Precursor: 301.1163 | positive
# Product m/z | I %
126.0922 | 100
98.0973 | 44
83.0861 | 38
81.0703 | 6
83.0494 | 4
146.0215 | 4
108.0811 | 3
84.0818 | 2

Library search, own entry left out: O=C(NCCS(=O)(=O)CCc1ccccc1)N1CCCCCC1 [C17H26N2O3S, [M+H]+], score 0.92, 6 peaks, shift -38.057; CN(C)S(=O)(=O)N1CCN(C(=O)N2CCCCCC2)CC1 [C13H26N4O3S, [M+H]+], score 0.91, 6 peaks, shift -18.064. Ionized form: [M+H]+. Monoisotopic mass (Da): 300.1086. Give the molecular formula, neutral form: C14H15F3N2O2. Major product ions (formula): 126.0922 C7H12NO+, 98.0973 C6H12N+, 83.0861 C6H11+. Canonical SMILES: O=C(Nc1cc(F)c(F)c(F)c1)C(=O)N1CCCCCC1. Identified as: 2-(azepan-1-yl)-2-oxo-N-(3,4,5-trifluorophenyl)acetamide. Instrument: Bruker timsTOF Pro 2. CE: 40 eV. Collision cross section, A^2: 165.4.
